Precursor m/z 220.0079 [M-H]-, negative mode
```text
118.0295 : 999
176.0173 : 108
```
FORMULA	C10H7NO3S
SMILES	O=C(O)c1csc(-c2ccc(O)cc2)n1
INSTRUMENT	Orbitrap ID-X
COLLISION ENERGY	NCE 20%
